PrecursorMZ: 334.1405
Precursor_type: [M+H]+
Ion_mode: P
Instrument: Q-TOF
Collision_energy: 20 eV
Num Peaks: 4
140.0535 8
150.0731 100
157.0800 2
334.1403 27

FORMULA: C14H21F2N3O2S
FRAGMENTS: 150.0731 C6H10F2NO+
GROUPS: amide, tertiary amine, morpholine, thiazole
SMILES: CCC(NC(=O)C1COCCN1CC(F)F)c1nc(C)cs1
